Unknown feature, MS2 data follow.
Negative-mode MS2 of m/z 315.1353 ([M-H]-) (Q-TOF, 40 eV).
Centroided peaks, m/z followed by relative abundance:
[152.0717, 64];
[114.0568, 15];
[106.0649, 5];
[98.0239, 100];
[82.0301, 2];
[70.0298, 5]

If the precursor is [M-H]-, then M = 315.1353 + 1.0073 = 316.1426 Da.
Candidates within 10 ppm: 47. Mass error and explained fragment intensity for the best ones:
C17H20N2O4 +0.9 ppm, 100%
C10H20N8O2S -1.3 ppm, 100%
C14H21FN2O5 -2.8 ppm, 100%
C12H21ClN6O2 +3.6 ppm, 100%
C11H21N6O3P +4.1 ppm, 100%
Result: C17H20N2O4 (+0.9 ppm, RDBE 9). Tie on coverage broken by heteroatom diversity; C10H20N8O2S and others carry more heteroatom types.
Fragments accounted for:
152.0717 C8H10NO2-, loss of C9H9NO2
114.0568 C5H8NO2-, loss of C12H11NO2
106.0649 C7H8N-, loss of C10H11NO4
98.0239 C4H4NO2-, loss of C13H15NO2
70.0298 C3H4NO-, loss of C14H15NO3
Putative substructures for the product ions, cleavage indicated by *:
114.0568 *N1CCC(C(=O)O)C1
106.0649 *N(*)c1ccc(C)cc1
With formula C17H20N2O4, the structure that explains the spectrum is Cc1ccc(N2CC(C(=O)N3CCC(C(=O)O)C3)CC2=O)cc1.
